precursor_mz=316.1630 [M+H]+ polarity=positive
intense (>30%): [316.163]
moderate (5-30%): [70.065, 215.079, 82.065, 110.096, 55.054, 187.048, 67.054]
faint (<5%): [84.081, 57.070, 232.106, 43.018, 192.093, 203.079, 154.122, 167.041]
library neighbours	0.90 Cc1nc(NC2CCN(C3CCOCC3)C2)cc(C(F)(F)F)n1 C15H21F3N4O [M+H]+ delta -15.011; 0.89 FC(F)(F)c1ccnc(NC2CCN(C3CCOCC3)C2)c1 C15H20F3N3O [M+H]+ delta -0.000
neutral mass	315.1558
formula	C15H20F3N3O
fragments	215.079 C10H10F3N2+; 110.096 C7H12N+; 82.065 C5H8N+; 70.065 C4H8N+; 55.054 C4H7+
rdbe	6
smiles	FC(F)(F)c1cccnc1NC1CCN(C2CCOCC2)C1
instrument	Orbitrap ID-X
collision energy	merged NCE 20/45/60
